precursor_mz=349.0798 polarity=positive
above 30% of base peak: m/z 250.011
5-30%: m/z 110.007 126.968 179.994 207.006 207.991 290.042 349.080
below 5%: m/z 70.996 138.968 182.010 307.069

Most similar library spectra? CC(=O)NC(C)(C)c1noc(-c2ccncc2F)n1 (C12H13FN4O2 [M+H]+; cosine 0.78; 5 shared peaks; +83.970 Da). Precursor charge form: [M+H]+. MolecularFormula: C15H16N4O2S2. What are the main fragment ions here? 290.042 C13H12N3OS2+; 250.011 C10H8N3OS2+; 179.994 C8H6NS2+. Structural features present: amide, thiophene, thiazole. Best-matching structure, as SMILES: CC(=O)NC(C)(C)c1noc(-c2sc(-c3ccsc3)nc2C)n1. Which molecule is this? N-(2-{5-[4-methyl-2-(thiophen-3-yl)-1,3-thiazol-5-yl]-1,2,4-oxadiazol-3-yl}propan-2-yl)acetamide. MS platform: Bruker timsTOF Pro 2. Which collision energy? 20/40/60 eV combined. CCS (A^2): 187.3.
